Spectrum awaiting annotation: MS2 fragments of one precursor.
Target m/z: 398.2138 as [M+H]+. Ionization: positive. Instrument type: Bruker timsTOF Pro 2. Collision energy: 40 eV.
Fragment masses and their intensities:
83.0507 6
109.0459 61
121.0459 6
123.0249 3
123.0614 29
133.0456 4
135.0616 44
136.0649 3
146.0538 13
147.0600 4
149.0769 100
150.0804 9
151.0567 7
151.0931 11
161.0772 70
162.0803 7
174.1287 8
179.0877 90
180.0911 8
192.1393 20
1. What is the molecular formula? C24H28FNO3
2. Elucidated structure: c1(F)cccc(C2(C(=O)N3CCC(c4ccccc4)C(CO)C3)CCOCC2)c1
